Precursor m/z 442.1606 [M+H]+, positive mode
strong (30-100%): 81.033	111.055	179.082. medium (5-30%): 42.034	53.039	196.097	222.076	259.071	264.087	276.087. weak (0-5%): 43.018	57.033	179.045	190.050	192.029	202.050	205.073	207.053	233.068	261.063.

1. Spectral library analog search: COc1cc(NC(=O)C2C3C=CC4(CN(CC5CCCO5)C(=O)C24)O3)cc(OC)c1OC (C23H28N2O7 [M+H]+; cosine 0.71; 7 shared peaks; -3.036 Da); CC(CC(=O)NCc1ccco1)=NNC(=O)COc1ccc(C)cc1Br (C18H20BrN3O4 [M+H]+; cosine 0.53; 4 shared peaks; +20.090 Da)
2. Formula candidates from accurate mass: C11H27F3N7O4PS (-0.4 ppm), C22H23N3O7 (-0.6 ppm), C18H31Cl2FN3O2P (+4.1 ppm), C19H30ClF2NO4S (-4.3 ppm); 105 CHNOPSFCl formulas within 5 ppm
3. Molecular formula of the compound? C22H23N3O7
4. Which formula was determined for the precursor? C22H24N3O7+
5. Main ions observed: 264.087 C13H14NO5+; 259.071 C13H11N2O4+; 222.076 C11H12NO4+; 179.082 C9H11N2O2+; 111.055 C5H7N2O+; 81.033 C5H5O+; 53.039 C4H5+; 42.034 C2H4N+
6. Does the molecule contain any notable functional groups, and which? amide, lactam, methoxy, benzene ring
7. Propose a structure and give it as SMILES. COc1cc(NC(=O)C2C3C=CC4(CN(c5cc(C)on5)C(=O)C24)O3)cc(OC)c1OC
8. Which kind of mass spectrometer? Orbitrap ID-X, MSn scans merged into one pseudo-MS2
9. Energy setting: stepped or merged NCE 15/20/40/60
